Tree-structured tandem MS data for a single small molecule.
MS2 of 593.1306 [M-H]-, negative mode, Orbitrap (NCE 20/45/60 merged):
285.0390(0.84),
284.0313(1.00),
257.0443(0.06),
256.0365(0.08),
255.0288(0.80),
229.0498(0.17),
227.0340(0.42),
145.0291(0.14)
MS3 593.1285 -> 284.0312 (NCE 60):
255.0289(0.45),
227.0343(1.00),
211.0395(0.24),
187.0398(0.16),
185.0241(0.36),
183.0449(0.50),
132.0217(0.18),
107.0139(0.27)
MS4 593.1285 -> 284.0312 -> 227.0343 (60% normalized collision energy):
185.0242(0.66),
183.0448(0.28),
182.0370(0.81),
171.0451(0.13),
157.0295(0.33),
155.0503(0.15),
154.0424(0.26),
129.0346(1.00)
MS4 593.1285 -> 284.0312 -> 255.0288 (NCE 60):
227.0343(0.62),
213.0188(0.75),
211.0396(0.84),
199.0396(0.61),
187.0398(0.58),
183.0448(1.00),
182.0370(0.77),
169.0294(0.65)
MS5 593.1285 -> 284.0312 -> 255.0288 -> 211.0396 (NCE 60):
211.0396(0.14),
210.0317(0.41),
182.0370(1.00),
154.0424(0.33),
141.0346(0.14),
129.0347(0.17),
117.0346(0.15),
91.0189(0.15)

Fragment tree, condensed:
C30H25O13- -(C15H17O7)-> C15H8O6- -(C2HO2)-> C13H7O4-
C30H25O13- -(C15H17O7)-> C15H8O6- -(CHO)-> C14H7O5- -(CO2)-> C13H7O3-
Molecular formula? C30H26O13
Which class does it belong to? Flavonoids / Flavonoid glycosides
What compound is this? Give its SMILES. O=C(C=Cc1ccc(O)cc1)OCC1OC(Oc2c(-c3ccc(O)cc3)oc3cc(O)cc(O)c3c2=O)C(O)C(O)C1O
Name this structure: Tiliroside
